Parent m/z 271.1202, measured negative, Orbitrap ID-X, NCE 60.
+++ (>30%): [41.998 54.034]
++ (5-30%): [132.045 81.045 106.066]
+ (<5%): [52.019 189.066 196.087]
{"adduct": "[M-H]-", "formula": "C14H16N4O2", "fragments": "132.045 C8H6NO-; 106.066 C7H8N-; 81.045 C4H5N2-; 52.019 C3H2N-; 41.998 CNO-", "smiles": "CNC(=O)c1ccc(C)c(NC(=O)c2ccnn2C)c1"}
